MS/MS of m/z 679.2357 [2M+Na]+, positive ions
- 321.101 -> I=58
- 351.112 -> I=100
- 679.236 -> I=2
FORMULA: C18H17FN2O3
RDBE: 11
GROUPS: urea, benzene ring, aryl fluoride
SMILES: O=C(NCc1cc(F)cc2c1OCOC2)N1Cc2ccccc2C1
INSTRUMENT: Bruker timsTOF Pro 2
COLLISION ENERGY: stepped 20/40/60 eV
CCS: 234.5
